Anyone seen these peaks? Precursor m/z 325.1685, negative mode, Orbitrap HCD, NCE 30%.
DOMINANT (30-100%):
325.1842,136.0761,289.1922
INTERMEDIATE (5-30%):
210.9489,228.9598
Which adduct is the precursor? [M+Cl]-. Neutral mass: 290.1994. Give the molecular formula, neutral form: C17H26N2O2. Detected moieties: amide, phenol, secondary amine, benzene ring, piperidine. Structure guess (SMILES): CCc1ccc(O)c(NC(=O)CC(C)C2CCCNC2)c1.
